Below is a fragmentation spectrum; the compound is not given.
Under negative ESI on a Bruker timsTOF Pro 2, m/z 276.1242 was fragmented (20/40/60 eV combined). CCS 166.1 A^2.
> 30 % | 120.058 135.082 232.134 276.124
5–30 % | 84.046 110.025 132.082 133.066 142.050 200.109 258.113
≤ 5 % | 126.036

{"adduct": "[M-H]-", "neutral_mass": "277.1314", "precursor_ion": "C15H18NO4-", "fragments": "232.134 C14H18NO2-, 135.082 C9H11O-, 120.058 C8H8O-", "neutral_losses": "CO2 (carbon dioxide) to 232.134", "formula": "C15H19NO4", "rdbe": "7", "groups": "carboxylic acid; amide; methoxy; benzene ring", "smiles": "COc1ccc(C)cc1CCNC(=O)C1CC1C(=O)O"}
